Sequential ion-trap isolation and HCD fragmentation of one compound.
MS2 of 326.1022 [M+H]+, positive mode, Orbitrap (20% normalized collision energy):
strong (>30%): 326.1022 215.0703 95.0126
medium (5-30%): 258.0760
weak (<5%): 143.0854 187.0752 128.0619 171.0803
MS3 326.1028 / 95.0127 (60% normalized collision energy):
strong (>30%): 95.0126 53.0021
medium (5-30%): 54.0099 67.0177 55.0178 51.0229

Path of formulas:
C18H16NO5+, minus C13H13NO3 gives C5H3O2+
Q: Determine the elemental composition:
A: C18H15NO5
Q: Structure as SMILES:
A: c1ccc(C(=O)NCCc2ccc(OC(=O)c3ccco3)cc2)o1
Q: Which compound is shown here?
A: 4-[2-(2-furoylamino)ethyl]phenyl 2-furoate
